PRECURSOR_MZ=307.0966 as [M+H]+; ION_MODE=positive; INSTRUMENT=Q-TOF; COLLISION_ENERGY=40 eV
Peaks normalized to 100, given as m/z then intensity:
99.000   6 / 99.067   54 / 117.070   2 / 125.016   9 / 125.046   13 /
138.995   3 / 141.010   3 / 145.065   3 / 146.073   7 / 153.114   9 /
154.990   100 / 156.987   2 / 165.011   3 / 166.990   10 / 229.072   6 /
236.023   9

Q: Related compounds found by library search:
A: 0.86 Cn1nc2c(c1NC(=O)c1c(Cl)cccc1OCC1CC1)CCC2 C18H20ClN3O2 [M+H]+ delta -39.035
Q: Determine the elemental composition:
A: C14H15ClN4O2
Q: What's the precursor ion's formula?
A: C14H16ClN4O2+
Q: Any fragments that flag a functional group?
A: 125.016 = chlorobenzyl
Q: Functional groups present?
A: amide; benzene ring; aryl chloride
Q: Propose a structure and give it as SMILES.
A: Cn1cnnc1NC(=O)c1c(Cl)cccc1OCC1CC1
